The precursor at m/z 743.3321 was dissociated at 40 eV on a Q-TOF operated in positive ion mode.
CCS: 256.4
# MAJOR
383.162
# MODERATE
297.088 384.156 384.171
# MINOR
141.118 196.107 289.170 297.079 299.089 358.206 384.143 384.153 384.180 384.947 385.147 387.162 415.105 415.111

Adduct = [2M+Na]+
Neutral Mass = 360.1719
Formula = C16H28N2O5S
Fragments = 297.088 C11H18N2NaO4S+
Smiles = O=C(CN1CC(O)CC1CO)N(C1CCCC1)C1CCS(=O)(=O)C1
